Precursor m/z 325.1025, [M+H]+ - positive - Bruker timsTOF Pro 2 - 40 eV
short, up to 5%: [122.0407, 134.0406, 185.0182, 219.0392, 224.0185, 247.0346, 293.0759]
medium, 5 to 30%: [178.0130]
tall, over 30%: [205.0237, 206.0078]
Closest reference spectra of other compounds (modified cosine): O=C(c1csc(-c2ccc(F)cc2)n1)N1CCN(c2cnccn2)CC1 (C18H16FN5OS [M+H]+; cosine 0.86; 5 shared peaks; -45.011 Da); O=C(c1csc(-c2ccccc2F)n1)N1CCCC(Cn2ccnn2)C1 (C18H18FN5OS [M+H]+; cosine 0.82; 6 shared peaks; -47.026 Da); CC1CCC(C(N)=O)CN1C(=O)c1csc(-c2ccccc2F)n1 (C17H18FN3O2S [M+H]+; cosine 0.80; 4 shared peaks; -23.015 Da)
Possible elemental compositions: C15H17FN2O3S (+2.6 ppm), C14H22ClFO3S (-3.1 ppm), C13H19F3N2S2 (+3.2 ppm), C9H19F3N2O5S (-4.5 ppm); 77 CHNOPSFCl formulas within 10 ppm
MolecularFormula: C15H17FN2O3S
Write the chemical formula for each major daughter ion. 206.0078 C10H5FNOS+, 205.0237 C10H6FN2S+, 178.0130 C9H5FNS+
Propose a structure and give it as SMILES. COCCC(CO)NC(=O)c1csc(-c2ccccc2F)n1
